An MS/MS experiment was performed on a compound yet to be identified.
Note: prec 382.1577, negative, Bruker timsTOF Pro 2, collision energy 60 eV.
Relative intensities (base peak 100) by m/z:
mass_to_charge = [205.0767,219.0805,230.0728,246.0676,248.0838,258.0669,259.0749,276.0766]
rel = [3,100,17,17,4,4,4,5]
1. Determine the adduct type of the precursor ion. [M-H]-
2. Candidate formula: C21H22FN3O3
3. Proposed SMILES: COC(C(=O)Nc1ccc2[nH]c(Cc3ccccc3F)nc2c1)C1CCOC1
4. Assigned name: N-{2-[(2-fluorophenyl)methyl]-1H-1,3-benzodiazol-5-yl}-2-methoxy-2-(oxolan-3-yl)acetamide
